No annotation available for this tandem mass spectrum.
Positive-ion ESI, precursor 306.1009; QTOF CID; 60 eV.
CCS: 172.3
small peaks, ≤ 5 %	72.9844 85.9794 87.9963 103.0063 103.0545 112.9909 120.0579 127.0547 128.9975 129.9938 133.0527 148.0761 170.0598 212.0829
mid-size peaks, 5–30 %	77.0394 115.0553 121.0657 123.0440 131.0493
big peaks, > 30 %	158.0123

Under [M+H]+, neutral M equals 306.1009 - 1.0073 = 305.0936 Da.
formula_candidates=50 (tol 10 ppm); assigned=C15H16ClN3O2; error=+1.7 ppm; rdbe=9
The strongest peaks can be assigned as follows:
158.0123 C5H5ClN3O+, loss of C10H12O
131.0493 C9H7O+, loss of C6H10ClN3O
121.0657 C8H9O+, loss of C7H8ClN3O
115.0553 C9H7+, loss of C6H10ClN3O2
77.0394 C6H5+, loss of C9H12ClN3O2; phenyl
Output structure CCOc1ccc2c(c1)CN(c1cn[nH]c(=O)c1Cl)CC2, formula C15H16ClN3O2.
A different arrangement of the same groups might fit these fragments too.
